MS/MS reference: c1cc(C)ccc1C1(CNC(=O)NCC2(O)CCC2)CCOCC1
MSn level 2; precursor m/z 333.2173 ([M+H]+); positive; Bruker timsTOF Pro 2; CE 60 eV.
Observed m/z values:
large, > 30 %: 143.0859	128.0624	105.0701	84.0808
medium, 5–30 %: 156.0936	145.1015	142.0779	141.0706	130.0775	91.0541	79.0543	67.0543
